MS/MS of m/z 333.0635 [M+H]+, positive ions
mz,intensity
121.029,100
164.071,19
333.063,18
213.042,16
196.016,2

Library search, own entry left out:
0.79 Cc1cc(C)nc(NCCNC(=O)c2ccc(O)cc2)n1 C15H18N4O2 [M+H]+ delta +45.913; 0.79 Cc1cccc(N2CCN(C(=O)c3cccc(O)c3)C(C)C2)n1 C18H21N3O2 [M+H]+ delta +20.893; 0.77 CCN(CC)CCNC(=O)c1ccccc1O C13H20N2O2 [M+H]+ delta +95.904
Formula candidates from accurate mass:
C15H13FN4S2 (-1.0 ppm), C8H17ClN4O6S (+1.5 ppm), C16H19Cl2FS (-1.9 ppm), C12H11F3N4O2S (+2.2 ppm), C14H10ClFN6O (-8.0 ppm); 100 CHNOPSFCl formulas within 10 ppm
Formula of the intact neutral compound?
C12H11F3N4O2S
MS2 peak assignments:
213.042 C5H8F3N4S+; 164.071 C9H10NO2+; 121.029 C7H5O2+
Elucidated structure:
O=C(NCCNc1nnc(C(F)(F)F)s1)c1ccc(O)cc1
Which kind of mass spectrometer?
Bruker timsTOF Pro 2
Collision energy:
20 eV
Collision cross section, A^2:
173.9
